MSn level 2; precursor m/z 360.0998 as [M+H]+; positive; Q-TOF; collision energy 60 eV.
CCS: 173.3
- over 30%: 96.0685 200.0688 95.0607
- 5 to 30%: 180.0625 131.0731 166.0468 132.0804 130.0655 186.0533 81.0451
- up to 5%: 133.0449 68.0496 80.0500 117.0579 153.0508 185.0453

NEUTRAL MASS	359.0915
FORMULA	C15H16F3N3O2S
RDBE	8
GROUPS	aniline nitrogen, sulfonamide, benzene ring, pyrazole, trifluoromethyl
NAME	1-[(1,5-dimethyl-1H-pyrazol-4-yl)sulfonyl]-5-(trifluoromethyl)-1,2,3,4-tetrahydroquinoline
SMILES	Cc1c(S(=O)(=O)N2CCCc3c2cccc3C(F)(F)F)cnn1C
